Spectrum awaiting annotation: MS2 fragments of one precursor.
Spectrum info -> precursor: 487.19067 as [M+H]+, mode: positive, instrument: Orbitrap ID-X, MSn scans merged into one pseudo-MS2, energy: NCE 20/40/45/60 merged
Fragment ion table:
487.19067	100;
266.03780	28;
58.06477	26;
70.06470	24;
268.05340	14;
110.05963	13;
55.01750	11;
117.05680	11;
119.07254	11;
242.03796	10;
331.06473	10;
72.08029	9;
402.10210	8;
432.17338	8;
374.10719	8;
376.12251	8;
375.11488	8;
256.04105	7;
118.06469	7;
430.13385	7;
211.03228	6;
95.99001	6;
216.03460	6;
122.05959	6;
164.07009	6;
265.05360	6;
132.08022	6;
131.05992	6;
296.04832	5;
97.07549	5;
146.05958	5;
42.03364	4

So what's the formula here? C26H26N6O2S
Substructures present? amide, tertiary amine, aniline nitrogen, benzene ring, piperazine, thiophene, pyrimidine
Structure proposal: C=CC(=O)Nc1cccc(Oc2nc(Nc3ccc(N4CCN(C)CC4)cc3)nc3ccsc23)c1
Which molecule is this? Olmutinib
